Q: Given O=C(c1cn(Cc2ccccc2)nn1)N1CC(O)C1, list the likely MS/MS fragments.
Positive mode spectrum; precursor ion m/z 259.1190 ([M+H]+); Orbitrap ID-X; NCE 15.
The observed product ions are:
259.1191 [0.42] C13H15N4O2+, 231.1129 [0.16], 164.1071 [0.05],
160.0757 [0.05], 159.0917 [0.07], 158.0601 [1.00],
130.0652 [0.10], 126.0549 [0.02], 100.0393 [0.46] C4H6NO2+,
98.0600 [0.04], 91.0542 [0.98] C7H7+, 84.0444 [0.04] C4H6NO+,
74.0600 [0.06] C3H8NO+, 70.0287 [0.06] C3H4NO+, 57.0335 [0.02] C3H5O+,
56.0495 [0.02] C3H6N+, 44.0131 [0.02] CH2NO+
